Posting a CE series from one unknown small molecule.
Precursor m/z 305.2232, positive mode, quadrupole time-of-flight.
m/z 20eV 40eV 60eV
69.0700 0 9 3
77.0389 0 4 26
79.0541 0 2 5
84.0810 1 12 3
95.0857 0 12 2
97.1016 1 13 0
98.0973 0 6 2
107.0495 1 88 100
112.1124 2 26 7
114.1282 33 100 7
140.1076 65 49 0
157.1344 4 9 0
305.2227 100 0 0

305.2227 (C18H29N2O2+) is most intense at low collision energy but is overtaken by 107.0495 (C7H7O+) at high collision energy.
- Precursor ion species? [M+H]+
- Identify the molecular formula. C18H28N2O2
- What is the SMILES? CC(CCc1ccc(O)cc1)NC(=O)N1CCCCCCC1
- Record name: N-[4-(4-hydroxyphenyl)butan-2-yl]azocane-1-carboxamide
